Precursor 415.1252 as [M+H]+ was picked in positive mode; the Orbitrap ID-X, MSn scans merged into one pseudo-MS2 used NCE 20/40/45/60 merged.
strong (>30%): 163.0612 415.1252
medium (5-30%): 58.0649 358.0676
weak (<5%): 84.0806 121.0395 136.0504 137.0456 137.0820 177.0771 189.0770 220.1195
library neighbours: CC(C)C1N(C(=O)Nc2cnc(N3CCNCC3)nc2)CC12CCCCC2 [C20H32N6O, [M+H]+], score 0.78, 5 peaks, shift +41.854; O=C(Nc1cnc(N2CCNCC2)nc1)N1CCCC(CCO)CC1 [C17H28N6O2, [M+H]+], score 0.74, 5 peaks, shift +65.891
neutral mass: 414.1183
formula: C17H18ClF3N6O
precursor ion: C17H19ClF3N6O+
fragments: 358.0676 C14H12ClF3N5O+; 163.0612 C7H7N4O+; 58.0649 C3H8N+
smiles: CN1CCN(c2ncc(NC(=O)Nc3ccc(Cl)c(C(F)(F)F)c3)cn2)CC1
